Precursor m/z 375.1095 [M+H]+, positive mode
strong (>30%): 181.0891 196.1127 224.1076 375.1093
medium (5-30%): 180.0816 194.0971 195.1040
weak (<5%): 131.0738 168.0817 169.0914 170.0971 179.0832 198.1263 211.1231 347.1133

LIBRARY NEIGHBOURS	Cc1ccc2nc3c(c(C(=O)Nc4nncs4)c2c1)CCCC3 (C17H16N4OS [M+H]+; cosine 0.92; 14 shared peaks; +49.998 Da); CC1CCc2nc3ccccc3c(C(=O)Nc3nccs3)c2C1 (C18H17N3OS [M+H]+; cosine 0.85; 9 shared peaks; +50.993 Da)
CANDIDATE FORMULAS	C18H16F2N4OS (+2.5 ppm), C19H17F2N2O2P (+7.1 ppm), C17H15F5N2O2 (-8.4 ppm), C18H13F3N4O2 (+8.5 ppm), C14H18F4O7 (+9.0 ppm); 139 CHNOPSFCl formulas within 10 ppm
FORMULA	C18H16F2N4OS
FRAGMENTS	224.1076 C15H14NO+, 198.1263 C14H16N+
SMILES	Cc1ccc2nc3c(c(C(=O)Nc4nnc(C(F)F)s4)c2c1)CCCC3
NAME	N-[5-(difluoromethyl)-1,3,4-thiadiazol-2-yl]-7-methyl-1,2,3,4-tetrahydroacridine-9-carboxamide
INSTRUMENT	Bruker timsTOF Pro 2
COLLISION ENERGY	20/40/60 eV combined
CCS	188.9
